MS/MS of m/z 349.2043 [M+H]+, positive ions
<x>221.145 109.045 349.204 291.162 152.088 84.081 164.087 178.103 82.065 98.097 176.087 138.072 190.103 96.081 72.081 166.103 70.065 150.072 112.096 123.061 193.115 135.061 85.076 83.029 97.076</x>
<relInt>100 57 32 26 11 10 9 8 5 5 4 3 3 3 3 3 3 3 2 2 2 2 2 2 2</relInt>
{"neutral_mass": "348.1962", "candidate_formulas": "C17H32O5S (-0.1 ppm), C20H29ClN2O (+0.5 ppm), C18H25FN4O2 (+2.5 ppm), C18H33FOS2 (+3.8 ppm), C13H23F3N8 (-7.9 ppm); 33 CHNOPSFCl formulas within 10 ppm", "formula": "C18H25FN4O2", "fragments": "291.162 C15H20FN4O+; 221.145 C13H18FN2+; 178.103 C11H13FN+; 164.087 C10H11FN+; 152.088 C9H11FN+; 109.045 C7H6F+; 84.081 C5H10N+; 82.065 C5H8N+", "rdbe": "8", "smiles": "COC(C)c1noc(CN2CCCN(Cc3cccc(F)c3)CC2)n1", "instrument": "Bruker timsTOF Pro 2", "collision_energy": "20/40/60 eV combined", "ccs": "177.9"}
